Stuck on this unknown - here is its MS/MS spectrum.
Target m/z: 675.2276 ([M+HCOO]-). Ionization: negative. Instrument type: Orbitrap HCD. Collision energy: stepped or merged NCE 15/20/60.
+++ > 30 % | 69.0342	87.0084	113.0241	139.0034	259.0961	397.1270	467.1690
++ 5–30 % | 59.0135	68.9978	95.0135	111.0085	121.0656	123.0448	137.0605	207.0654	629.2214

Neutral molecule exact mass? 630.2312
Parent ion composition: C33H39O15-
Which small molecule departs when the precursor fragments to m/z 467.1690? C7H12O7
Identify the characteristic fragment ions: 113.0241 = hexuronic-acid or hexose ring fragment, 59.0135 = acetate or sugar cross-ring ion
Which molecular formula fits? C32H38O13
Identify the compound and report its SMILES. CC=C1C(OC2OC(CO)C(O)C(O)C2O)OC=C(C(=O)OCCc2ccc(O)cc2)C1CC(=O)OCCc1ccc(O)cc1
